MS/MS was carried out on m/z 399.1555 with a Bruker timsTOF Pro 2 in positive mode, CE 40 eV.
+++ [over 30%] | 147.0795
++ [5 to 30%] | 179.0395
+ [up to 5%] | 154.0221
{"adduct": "[M+NH4]+", "formula": "C19H21F2NO3S", "groups": "sulfonamide, benzene ring, aryl fluoride", "smiles": "C(CS(=O)(=O)N(CC)Cc1c(F)cccc1F)c1ccc2c(c1)CCO2"}
